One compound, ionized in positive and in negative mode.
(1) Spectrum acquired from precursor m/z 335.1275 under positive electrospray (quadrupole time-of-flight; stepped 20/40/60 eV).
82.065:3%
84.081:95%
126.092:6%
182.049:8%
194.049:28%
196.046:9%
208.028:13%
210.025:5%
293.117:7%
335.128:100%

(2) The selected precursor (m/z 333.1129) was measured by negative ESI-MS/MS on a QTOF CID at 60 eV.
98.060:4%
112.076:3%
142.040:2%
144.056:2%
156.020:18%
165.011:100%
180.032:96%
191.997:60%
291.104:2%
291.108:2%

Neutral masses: 334.1202 from 335.1275 as [M+H]+; 334.1202 from 333.1129 as [M-H]-.
- Identify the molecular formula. C16H19ClN4O2
- Fragment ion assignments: from the [M+H]+ precursor, 293.117 C14H18ClN4O+, 208.028 C9H7ClN3O+, 194.049 C9H9ClN3+, 182.049 C8H9ClN3+, 84.081 C5H10N+
- Compound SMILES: CC(=O)N1CCC(C)(C(=O)Nc2nc3cccc(Cl)c3n2C)C1
- Identify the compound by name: 1-acetyl-N-(7-chloro-1-methyl-1H-1,3-benzodiazol-2-yl)-3-methylpyrrolidine-3-carboxamide
